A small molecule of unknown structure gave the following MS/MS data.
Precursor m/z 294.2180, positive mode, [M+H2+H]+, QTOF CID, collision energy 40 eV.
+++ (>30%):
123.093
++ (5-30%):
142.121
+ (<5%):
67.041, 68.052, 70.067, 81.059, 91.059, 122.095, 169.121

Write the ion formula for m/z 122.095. C8H12N+. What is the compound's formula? C16H25N3O2. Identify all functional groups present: amide, pyrrolidine, pyrazole. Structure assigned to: 2-(3,5-dimethyl-1H-pyrazol-4-yl)-1-[2-(oxolan-2-yl)pyrrolidin-1-yl]propan-1-one. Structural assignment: C(=O)(C(C)c1c(C)n[nH]c1C)N1CCCC1C1CCCO1.
